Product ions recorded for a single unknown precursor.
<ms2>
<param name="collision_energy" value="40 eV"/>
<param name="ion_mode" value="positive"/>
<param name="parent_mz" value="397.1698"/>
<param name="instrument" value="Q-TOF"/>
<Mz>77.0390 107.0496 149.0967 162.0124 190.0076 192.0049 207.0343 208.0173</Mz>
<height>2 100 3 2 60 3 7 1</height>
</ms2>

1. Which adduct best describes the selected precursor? [M+H]+
2. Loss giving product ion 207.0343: C13H18O
3. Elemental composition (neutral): C21H24N4O2S
4. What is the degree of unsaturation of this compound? 12
5. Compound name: N-{4-[4-(propan-2-yloxy)phenyl]butan-2-yl}-2-(pyrimidin-2-yl)-1,3-thiazole-4-carboxamide
6. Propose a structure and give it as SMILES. CC(CCc1ccc(OC(C)C)cc1)NC(=O)c1csc(-c2ncccn2)n1
